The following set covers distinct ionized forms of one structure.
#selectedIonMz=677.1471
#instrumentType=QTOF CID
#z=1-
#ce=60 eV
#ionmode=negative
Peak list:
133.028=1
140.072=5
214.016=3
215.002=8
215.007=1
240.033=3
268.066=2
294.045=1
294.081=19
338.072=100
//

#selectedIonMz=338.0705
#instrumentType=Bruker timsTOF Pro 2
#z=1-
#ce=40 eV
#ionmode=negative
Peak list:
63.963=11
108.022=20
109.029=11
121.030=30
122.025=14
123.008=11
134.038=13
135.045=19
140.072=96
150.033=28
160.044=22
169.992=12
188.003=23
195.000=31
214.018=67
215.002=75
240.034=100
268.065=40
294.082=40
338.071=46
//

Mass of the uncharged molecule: 339.0772 from 677.1471 as [2M-H]-; 339.0778 from 338.0705 as [M-H]-.
formula	C15H17NO6S
fragments	from the [M-H]- precursor, 294.082 C14H16NO4S-, 268.065 C12H14NO4S-, 240.034 C10H10NO4S-, 214.018 C8H8NO4S-, 140.072 C7H10NO2-
smiles	O=C(O)C1CC2CCC1N2S(=O)(=O)c1cccc2c1OCCO2
